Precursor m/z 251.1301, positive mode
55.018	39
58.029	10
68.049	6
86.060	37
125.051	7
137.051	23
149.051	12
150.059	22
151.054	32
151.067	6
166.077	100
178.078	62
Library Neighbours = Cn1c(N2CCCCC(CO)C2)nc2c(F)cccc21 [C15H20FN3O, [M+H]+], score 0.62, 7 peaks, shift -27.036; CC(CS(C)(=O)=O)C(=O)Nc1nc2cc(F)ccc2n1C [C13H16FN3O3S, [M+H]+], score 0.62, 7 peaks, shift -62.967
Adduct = [M+H]+
Candidate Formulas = C12H15FN4O (-0.7 ppm), C12H23FS2 (+1.2 ppm), C14H19ClN2 (-3.4 ppm); 7 CHNOPSFCl formulas within 5 ppm
Formula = C12H15FN4O
Fragments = 178.078 C9H9FN3+, 166.077 C8H9FN3+, 137.051 C7H6FN2+, 86.060 C4H8NO+, 55.018 C3H3O+
Smiles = CNC(=O)CCNc1nc2ccc(F)cc2n1C
Instrument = Orbitrap ID-X
Collision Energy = NCE 60%
